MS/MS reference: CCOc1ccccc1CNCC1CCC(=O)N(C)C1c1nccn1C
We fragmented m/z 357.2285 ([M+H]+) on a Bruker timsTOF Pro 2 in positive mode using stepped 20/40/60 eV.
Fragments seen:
peak_mz;abundance;ion
77.039;6;C6H5+
79.054;5;C6H7+
83.061;23;C4H7N2+
91.054;78;C7H7+
107.049;16;C7H7O+
107.086;15;C8H11+
121.076;21;C7H9N2+
135.082;100;C9H11O+
163.087;91;C9H11N2O+
164.097;18;
194.129;17;C10H16N3O+
357.229;45;C20H29N4O2+
Collision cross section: 187.3
